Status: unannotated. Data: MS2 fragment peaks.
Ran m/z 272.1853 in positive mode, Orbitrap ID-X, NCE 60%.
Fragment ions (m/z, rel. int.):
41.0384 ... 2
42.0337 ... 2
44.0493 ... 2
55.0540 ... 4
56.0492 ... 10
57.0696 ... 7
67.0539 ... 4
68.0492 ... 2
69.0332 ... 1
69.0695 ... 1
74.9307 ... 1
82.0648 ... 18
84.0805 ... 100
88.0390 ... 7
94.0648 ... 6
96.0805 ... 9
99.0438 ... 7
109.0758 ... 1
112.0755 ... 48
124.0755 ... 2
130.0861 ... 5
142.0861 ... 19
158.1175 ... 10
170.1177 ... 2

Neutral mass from [M+H]+: 272.1853 - 1.0073 = 271.1780 Da.
Considering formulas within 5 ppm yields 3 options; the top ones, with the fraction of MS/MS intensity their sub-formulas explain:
C14H25NO4 -1.2 ppm, 99%
C15H26FNS +3.8 ppm, 61%
C7H22FN7O3 +4.5 ppm, 3%
Second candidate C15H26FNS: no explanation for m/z 112.0755. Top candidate C14H25NO4: C6H10NO+.
C14H25NO4 explains the most fragment signal, so it is taken as the formula (-1.2 ppm, 3 rings plus double bonds).
Fragments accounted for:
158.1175 C8H16NO2+, loss of C6H10O2
142.0861 C7H12NO2+, loss of C7H14O2
112.0755 C6H10NO+, loss of C8H16O3
99.0438 C5H7O2+, loss of C9H19NO2
96.0805 C6H10N+, loss of C8H16O4
88.0390 C3H6NO2+, loss of C11H20O2
84.0805 C5H10N+, loss of C9H16O4; tetrahydropyridinium (piperidine type)
82.0648 C5H8N+, loss of C9H18O4
56.0492 C3H6N+, loss of C11H20O4
Substructures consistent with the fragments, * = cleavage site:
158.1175 *N1CCC(C(=O)OCC)CC1
84.0805 *C1CCN(*)CC1
82.0648 *C1CCN(*)CC1
These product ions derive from CCOC(=O)C1CCN(C(=O)COC(C)CC)CC1, molecular formula C14H25NO4.
Alternative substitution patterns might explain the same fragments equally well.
